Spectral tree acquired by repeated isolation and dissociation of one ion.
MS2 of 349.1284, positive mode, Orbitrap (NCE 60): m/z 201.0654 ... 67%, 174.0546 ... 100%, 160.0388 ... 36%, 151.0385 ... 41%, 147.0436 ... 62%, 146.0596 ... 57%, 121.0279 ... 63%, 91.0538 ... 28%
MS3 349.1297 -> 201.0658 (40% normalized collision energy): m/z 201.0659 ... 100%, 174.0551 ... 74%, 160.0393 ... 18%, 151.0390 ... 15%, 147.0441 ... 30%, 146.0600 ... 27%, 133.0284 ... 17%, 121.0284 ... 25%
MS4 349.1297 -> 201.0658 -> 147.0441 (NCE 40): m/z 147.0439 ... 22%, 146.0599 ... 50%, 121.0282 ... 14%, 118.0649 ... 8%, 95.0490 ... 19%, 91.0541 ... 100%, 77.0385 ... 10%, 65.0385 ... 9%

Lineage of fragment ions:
C19H17N4O3+ -(C8H8N2O)-> C11H9N2O2+ -(C2H2N2)-> C9H7O2+
Adduct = [M+H]+
Formula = C19H16N4O3
Smiles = Cn1cc(Oc2ccccc2C(=O)Nc2ccc3c(c2)CC(=O)N3)cn1
